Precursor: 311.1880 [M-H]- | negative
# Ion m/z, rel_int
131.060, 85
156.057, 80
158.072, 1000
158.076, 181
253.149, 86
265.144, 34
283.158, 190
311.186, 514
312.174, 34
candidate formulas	C18H24N4O (+0.8 ppm), C8H25FN10S (-5.0 ppm), C11H21FN10 (+5.8 ppm); 21 CHNOPSFCl formulas within 10 ppm
formula	C18H24N4O
instrument	Bruker timsTOF Pro 2
collision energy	40 eV
ccs	184.4
